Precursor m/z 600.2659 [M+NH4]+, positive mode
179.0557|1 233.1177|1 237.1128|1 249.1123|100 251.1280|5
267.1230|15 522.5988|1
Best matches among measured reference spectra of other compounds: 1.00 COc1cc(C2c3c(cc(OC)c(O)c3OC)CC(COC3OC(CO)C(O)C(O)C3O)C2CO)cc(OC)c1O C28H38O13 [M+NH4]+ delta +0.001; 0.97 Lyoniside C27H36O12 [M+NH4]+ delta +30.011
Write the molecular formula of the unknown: C28H38O13
Key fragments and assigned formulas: 267.1230 C14H19O5+; 251.1280 C14H19O4+; 249.1123 C14H17O4+
State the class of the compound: Lignans, neolignans and related compounds / Lignan glycosides
Which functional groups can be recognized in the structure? phenol; alcohol; methoxy; glycoside; benzene ring
What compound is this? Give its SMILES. COc1cc(C2c3c(cc(OC)c(O)c3OC)CC(CO)C2COC2OC(CO)C(O)C(O)C2O)cc(OC)c1O
Name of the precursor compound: (-)-Lyoniresinol 9'-O-glucoside
Instrument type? Orbitrap ID-X
CE: NCE 20
